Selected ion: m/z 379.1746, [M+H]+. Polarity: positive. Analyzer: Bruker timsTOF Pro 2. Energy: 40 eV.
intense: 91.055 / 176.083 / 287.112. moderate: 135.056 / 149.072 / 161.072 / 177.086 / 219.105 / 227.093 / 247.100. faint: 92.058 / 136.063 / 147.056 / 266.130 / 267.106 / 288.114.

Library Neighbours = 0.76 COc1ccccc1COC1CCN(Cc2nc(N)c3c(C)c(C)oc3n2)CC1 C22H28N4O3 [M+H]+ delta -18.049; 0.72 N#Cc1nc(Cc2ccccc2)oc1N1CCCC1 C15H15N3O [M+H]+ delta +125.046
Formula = C19H21F3N4O
Neutral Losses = C7H8 (toluene) to 287.112
Smiles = Cc1oc2nc(CN(CCC(F)(F)F)Cc3ccccc3)nc(N)c2c1C
